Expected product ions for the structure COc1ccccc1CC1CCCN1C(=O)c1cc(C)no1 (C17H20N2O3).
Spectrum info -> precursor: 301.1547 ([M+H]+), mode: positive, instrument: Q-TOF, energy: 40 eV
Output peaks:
77.0389   2% (C6H5+)
82.0295   7% (C4H4NO+)
91.0549   100% (C7H7+)
93.0712   15% (C7H9+)
105.0700   2% (C8H9+)
107.0495   2% (C7H7O+)
110.0244   69% (C5H4NO2+)
121.0659   74% (C8H9O+)
135.0811   3% (C9H11O+)
139.0512   7% (C6H7N2O2+)
145.0659   6% (C10H9O+)
146.0733   6% (C10H10O+)
147.0810   6% (C10H11O+)
160.0894   8% (C11H12O+)
175.1124   9% (C12H15O+)
